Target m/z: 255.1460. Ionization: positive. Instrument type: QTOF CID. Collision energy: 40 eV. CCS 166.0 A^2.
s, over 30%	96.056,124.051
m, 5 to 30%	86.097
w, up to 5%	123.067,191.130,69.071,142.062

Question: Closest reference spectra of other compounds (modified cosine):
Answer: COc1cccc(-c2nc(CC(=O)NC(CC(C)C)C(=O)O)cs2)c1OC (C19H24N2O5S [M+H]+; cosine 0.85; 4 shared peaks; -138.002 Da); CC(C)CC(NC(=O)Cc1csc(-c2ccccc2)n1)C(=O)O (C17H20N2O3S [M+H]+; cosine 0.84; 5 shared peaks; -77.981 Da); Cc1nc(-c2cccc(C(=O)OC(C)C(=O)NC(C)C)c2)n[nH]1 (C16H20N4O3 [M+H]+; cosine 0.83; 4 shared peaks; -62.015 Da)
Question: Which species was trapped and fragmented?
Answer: [M+H]+
Question: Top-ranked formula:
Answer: C11H18N4O3
Question: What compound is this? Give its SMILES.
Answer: CCCCC(NC(=O)Cc1nc(C)n[nH]1)C(=O)O
